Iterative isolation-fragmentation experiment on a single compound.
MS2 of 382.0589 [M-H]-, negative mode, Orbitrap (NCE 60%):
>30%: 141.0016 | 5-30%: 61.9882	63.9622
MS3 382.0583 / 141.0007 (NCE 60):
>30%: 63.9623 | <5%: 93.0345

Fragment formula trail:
C17H17FNO4S2-, minus C11H12FNO2S gives C6H5O2S-
FORMULA	C17H18FNO4S2
SMILES	O=S(=O)(c1ccccc1)C1CCN(S(=O)(=O)Cc2cccc(F)c2)C1
